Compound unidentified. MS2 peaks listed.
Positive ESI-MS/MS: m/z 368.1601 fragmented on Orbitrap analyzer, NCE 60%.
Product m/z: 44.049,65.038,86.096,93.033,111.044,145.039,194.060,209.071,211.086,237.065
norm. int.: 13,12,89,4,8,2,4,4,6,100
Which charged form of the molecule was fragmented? [M+H]+
Parent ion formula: C20H22N3O4+
Interpreted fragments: 237.065 C14H9N2O2+, 86.096 C5H12N+, 44.049 C2H6N+
Note: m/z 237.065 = C14H9N2O2+
Anyone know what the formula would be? C20H21N3O4
Tentative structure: CC(C)CC(NC(=O)Nc1cccc(-c2nc3ccccc3o2)c1)C(=O)O
